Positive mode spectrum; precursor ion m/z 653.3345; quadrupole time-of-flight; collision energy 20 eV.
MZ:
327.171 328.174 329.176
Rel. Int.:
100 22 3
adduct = [2M+H]+
formula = C19H22N2O3
precursor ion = C38H45N4O6+
